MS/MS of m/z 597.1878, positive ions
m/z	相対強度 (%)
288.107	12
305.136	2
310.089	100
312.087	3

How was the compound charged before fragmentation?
[2M+Na]+
Suggest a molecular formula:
C13H18FNO3S
Instrument:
Bruker timsTOF Pro 2
Energy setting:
20 eV
CCS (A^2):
229.2
